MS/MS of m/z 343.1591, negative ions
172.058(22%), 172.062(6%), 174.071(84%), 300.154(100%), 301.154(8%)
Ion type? [M-H]-. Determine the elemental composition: C18H21FN4O2. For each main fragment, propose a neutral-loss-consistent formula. 300.154 C17H19FN3O-, 174.071 C11H9FN-, 172.058 C11H7FN-. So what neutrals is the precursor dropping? CHNO (isocyanic acid) to 300.154. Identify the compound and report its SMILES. C1CN(C(N)=O)CCC1NC(=O)c1ccc(-c2ccc(F)cc2)n1C. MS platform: Bruker timsTOF Pro 2. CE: 20/40/60 eV combined. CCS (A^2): 190.0.
